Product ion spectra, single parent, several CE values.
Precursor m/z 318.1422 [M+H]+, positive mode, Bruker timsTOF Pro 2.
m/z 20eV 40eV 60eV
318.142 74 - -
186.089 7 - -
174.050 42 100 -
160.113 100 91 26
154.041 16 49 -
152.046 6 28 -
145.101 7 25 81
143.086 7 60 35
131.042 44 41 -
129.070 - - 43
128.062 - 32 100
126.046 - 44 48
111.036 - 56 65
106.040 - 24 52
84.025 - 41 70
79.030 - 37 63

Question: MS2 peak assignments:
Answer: 174.050 C6H6F2N3O+, 145.101 C11H13+, 131.042 C5H5F2N2+, 129.070 C10H9+, 128.062 C5H7FN3+, 126.046 C5H5FN3+, 106.040 C5H4N3+
Question: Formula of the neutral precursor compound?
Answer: C17H17F2N3O
Question: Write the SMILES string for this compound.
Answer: Cc1ccc2c(c1)C(NC(=O)c1cc(C(F)F)ncn1)CCC2
Question: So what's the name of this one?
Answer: 6-(difluoromethyl)-N-[(1S)-7-methyl-1,2,3,4-tetrahydronaphthalen-1-yl]pyrimidine-4-carboxamide
